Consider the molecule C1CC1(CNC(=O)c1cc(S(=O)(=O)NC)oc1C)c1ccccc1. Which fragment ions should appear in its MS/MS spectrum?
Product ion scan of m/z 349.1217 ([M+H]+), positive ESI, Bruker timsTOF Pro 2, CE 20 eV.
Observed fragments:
Intense, over 30% | 202.017 [C7H8NO4S+], 349.122 [C17H21N2O4S+]
Moderate, 5 to 30% | 131.087 [C10H11+], 204.015, 219.044 [C15H7O2+]
